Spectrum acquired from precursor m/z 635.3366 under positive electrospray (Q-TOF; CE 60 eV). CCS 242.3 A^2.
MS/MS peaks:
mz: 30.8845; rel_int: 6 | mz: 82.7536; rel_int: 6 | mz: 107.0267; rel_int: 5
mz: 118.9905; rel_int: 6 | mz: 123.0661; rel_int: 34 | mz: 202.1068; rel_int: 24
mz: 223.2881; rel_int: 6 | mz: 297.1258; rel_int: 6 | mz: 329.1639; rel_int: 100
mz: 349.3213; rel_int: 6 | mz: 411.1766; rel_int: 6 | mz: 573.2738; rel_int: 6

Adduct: [2M+Na]+. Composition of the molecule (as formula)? C17H23FN2O2. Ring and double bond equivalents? 7. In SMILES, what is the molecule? O=C(NCC1CCCO1)C1CCCN1Cc1ccc(F)cc1.
